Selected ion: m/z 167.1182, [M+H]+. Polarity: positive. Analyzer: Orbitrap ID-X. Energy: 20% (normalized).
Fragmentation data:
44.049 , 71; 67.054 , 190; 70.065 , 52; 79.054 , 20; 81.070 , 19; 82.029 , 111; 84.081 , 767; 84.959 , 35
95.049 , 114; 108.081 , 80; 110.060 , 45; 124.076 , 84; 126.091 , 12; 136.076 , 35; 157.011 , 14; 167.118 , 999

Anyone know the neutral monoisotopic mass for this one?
166.1106
Best-matching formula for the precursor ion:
C9H15N2O+
Formula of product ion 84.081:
C5H10N+
Elemental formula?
C9H14N2O
Structure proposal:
c1(C2CCCN2C)cc(C)no1
